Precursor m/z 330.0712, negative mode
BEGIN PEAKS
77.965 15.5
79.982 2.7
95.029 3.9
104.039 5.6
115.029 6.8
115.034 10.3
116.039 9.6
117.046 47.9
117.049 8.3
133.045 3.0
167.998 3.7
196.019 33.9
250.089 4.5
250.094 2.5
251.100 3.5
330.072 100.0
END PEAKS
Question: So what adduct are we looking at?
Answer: [M-H]-
Question: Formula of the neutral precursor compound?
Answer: C16H14FN3O2S
Question: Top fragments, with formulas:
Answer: 251.100 C16H12FN2-, 117.046 C7H5N2-, 115.029 C7H3N2-, 77.965 NO2S-
Question: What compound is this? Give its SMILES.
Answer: N#Cc1cc(S(N)(=O)=O)ccc1NC1CCc2c(F)cccc21
Question: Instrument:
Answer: Bruker timsTOF Pro 2
Question: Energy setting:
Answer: 20/40/60 eV combined
Question: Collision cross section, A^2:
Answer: 179.1
